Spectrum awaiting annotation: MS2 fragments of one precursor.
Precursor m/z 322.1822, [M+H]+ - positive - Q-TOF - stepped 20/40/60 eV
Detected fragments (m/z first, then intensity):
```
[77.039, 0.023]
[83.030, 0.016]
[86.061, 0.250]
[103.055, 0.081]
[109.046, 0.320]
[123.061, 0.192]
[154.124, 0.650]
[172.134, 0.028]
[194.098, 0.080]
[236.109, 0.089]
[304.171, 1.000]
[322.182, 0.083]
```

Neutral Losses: H2O (water) to 304.171
Formula: C18H24FNO3
Smiles: O=C(CCc1ccc(F)cc1)N1CCOCC1C1CCCC1O
